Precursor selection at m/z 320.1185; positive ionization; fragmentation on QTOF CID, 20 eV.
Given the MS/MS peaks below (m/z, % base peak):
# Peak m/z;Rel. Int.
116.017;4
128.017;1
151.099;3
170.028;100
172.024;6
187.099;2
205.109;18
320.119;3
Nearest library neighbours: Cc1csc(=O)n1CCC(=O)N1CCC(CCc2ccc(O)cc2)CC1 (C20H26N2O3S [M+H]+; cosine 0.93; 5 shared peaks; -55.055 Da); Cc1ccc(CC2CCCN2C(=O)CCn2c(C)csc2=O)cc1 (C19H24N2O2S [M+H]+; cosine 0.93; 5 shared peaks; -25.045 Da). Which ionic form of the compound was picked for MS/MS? [M+H]+. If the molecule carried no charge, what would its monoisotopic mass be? 319.1103. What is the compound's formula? C14H17N5O2S. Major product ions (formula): 205.109 C10H13N4O+; 170.028 C7H8NO2S+; 151.099 C7H11N4+; 116.017 C4H6NOS+. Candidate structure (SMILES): Cc1csc(=O)n1CCC(=O)Nc1ccn(CCCC#N)n1. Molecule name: N-[1-(3-cyanopropyl)-1H-pyrazol-3-yl]-3-(4-methyl-2-oxo-2,3-dihydro-1,3-thiazol-3-yl)propanamide.
